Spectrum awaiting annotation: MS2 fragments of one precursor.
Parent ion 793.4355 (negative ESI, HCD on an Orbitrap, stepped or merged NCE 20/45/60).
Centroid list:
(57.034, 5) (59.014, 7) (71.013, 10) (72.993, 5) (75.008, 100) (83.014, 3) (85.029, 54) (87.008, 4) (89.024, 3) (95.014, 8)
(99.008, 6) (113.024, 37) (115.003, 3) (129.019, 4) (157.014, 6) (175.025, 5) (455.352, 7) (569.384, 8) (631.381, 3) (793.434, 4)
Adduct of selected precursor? [M-H]-. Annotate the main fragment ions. 569.384 C35H53O6-, 455.352 C30H47O3-, 113.024 C5H5O3-, 95.014 C5H3O2-, 85.029 C4H5O2-, 75.008 C2H3O3-, 71.013 C3H3O2-, 59.014 C2H3O2-. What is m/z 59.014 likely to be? C2H3O2-. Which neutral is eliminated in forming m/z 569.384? C7H12O8. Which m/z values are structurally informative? 113.024 = hexuronic-acid or hexose ring fragment; 59.014 = acetate or sugar cross-ring ion. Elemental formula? C42H66O14. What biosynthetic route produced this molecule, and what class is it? Terpenoids / Triterpenoids. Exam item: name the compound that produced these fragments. Wedelin. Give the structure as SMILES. CC1(C)CCC2(C(=O)OC3OC(CO)C(O)C(O)C3O)CCC3(C)C(=CCC4C5(C)CCC(OC6OC(C(=O)O)C(O)C(O)C6O)C(C)(C)C5CCC43C)C2C1. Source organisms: Panax japonicus, Chenopodium quinoa and others.
